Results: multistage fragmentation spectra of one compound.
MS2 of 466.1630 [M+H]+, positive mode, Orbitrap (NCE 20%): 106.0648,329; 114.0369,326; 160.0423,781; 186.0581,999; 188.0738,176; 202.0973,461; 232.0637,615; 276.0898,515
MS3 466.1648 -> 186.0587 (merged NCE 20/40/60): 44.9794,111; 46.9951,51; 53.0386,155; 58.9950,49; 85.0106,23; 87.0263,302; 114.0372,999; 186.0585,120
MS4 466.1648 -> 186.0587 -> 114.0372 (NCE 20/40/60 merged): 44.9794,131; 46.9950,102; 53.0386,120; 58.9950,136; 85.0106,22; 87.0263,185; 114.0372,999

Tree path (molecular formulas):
C21H28N3O7S+ -(C13H16N2O5)-> C8H12NO2S+ -(C3H4O2)-> C5H8NS+
Question: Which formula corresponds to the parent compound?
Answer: C21H27N3O7S
Question: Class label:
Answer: Beta lactams
Question: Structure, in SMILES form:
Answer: CCOC(=O)OC(C)OC(=O)C1N2C(=O)C(NC(=O)C(N)c3ccccc3)C2SC1(C)C
Question: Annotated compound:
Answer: bacampicillin
